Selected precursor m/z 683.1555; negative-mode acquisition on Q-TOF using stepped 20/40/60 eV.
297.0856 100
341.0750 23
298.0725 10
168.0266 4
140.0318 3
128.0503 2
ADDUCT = [2M-H]-
NEUTRAL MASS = 342.0816
FORMULA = C18H12F2N2O3
FRAGMENTS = 168.0266 C8H4F2NO-; 140.0318 C7H4F2N-
SMILES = O=C(NC(C(=O)O)c1ccc(F)c(F)c1)c1ccc2ncccc2c1
